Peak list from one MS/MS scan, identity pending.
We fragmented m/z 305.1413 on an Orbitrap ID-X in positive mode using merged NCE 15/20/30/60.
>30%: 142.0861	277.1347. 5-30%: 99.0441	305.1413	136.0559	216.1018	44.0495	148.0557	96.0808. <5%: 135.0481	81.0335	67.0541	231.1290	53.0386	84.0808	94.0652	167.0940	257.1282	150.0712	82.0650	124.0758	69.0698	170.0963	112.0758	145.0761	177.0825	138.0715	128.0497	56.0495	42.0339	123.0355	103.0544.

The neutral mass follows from [M+H]+ as 305.1413 - 1.0073 = 304.1340 Da.
Accurate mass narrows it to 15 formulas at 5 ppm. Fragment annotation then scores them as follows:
C16H21N2O2P -0.1 ppm, 90%
C15H17FN4O2 +1.5 ppm, 100%
C12H18F2N4O3 -2.2 ppm, 93%
C13H22FN2O3P -3.9 ppm, 75%
Best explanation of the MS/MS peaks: C15H17FN4O2 (+1.5 ppm, RDBE 9).
Consistent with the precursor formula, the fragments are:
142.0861 C7H12NO2+, loss of C8H6FN3
99.0441 C5H7O2+, loss of C10H11FN4
96.0808 C6H10N+, loss of C9H8FN3O2
81.0335 C5H5O+, loss of C10H13FN4O
67.0541 C5H7+, loss of C10H11FN4O2
44.0495 C2H6N+, loss of C13H12FN3O2
Fragment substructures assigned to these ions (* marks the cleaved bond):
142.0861 *CN1CCC(C(=O)O)CC1
96.0808 *CN1CCC(*)CC1
Match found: C15H17FN4O2 / O=C(O)C1CCN(Cc2cnnn2-c2ccccc2F)CC1
Compound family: Azoles / Triazoles
